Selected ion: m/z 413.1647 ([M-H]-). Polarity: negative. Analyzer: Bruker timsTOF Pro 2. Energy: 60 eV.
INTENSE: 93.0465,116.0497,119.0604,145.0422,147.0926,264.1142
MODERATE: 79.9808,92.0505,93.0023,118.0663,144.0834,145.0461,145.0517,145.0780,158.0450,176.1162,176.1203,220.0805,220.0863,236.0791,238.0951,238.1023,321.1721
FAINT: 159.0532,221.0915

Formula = C21H26N4O3S
Smiles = CCS(=O)(=O)N1CCC(Nc2ncccc2C(=O)N2CCc3ccccc32)CC1
